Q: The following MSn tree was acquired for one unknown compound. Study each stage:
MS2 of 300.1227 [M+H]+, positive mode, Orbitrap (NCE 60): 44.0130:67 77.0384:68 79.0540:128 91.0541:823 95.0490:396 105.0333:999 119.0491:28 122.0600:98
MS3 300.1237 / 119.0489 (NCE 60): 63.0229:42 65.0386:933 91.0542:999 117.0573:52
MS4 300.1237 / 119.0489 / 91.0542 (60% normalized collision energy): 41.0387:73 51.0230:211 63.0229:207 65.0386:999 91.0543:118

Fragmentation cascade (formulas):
C17H18NO4+, minus C9H11NO3 gives C8H7O+, minus CO gives C7H7+
1. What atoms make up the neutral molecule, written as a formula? C17H17NO4
2. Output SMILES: COC(=O)C(O)C(NC(=O)c1ccccc1)c1ccccc1
